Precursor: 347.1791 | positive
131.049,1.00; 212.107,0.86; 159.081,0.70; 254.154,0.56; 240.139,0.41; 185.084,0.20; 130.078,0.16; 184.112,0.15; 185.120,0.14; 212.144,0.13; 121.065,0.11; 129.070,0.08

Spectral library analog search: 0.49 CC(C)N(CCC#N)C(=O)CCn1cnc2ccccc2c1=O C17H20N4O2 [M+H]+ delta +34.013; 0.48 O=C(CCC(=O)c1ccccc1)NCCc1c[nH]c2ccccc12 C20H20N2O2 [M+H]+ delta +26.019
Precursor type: [M+H]+
What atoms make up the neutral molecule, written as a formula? C19H26N2O2S
Write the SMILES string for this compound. c1cc(C(=O)N2CCCC23CCCS(=N)(=O)C3)cc(C2CCC2)c1
Which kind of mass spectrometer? Orbitrap ID-X
CE: 60% (normalized)
